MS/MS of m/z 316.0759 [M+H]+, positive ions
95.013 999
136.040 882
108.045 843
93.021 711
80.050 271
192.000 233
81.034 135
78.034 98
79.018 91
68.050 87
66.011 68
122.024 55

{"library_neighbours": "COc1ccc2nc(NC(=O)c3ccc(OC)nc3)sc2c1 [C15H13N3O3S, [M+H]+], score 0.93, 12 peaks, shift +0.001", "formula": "C15H13N3O3S", "precursor_ion": "C15H14N3O3S+", "fragments": "192.000 C8H4N2O2S+, 136.040 C7H6NO2+, 108.045 C6H6NO+, 93.021 C5H3NO+, 80.050 C5H6N+, 79.018 C5H3O+, 78.034 C5H4N+, 68.050 C4H6N+", "smiles": "COc1ccc(C(=O)Nc2nc3c(OC)cccc3s2)cn1", "instrument": "Bruker timsTOF Pro 2", "collision_energy": "60 eV", "ccs": "172.2"}
